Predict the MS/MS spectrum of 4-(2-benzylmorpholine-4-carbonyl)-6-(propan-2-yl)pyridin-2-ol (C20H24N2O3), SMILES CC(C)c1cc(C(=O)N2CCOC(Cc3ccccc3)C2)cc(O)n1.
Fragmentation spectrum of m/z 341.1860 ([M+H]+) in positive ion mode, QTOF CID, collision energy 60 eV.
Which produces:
>30% | 193.098 [C10H13N2O2+], 137.084 [C8H11NO+], 91.055 [C7H7+]
5-30% | 122.061 [C7H8NO+], 117.070 [C9H9+], 115.055 [C9H7+], 93.070 [C7H9+], 77.039 [C6H5+]
